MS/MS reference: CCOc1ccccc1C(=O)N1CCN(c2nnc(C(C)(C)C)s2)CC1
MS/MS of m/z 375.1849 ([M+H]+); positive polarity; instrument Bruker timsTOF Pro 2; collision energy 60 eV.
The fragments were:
77.0395 12 [C6H5+]
91.0546 9 [C7H7+]
93.0340 25 [C6H5O+]
93.0704 8 [C7H9+]
103.0547 19 [C8H7+]
121.0288 100 [C7H5O2+]
121.0654 21 [C8H9O+]
131.0497 21 [C9H7O+]
